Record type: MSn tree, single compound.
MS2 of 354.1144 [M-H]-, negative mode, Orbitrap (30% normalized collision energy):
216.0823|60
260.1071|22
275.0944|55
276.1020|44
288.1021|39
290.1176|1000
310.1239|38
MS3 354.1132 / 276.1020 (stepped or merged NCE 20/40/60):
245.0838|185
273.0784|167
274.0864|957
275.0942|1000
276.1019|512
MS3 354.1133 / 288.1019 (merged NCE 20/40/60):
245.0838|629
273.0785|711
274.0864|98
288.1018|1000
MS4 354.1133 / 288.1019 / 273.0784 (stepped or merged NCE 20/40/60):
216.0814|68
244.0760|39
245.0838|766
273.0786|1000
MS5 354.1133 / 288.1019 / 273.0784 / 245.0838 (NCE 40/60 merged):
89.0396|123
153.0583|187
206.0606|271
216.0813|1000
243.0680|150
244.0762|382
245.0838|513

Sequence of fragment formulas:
C20H17FNO4-, minus C2H3FO2 gives C18H14NO2-
C20H17FNO4-, minus CH3FO2 gives C19H14NO2-, minus CH3 gives C18H11NO2-, minus CO gives C17H11NO-
1. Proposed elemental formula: C20H18FNO4
2. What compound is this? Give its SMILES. COc1cccc(-c2ccc(NC(=O)C3=C(C(=O)O)CCC3)c(F)c2)c1
3. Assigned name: Vidofludimus
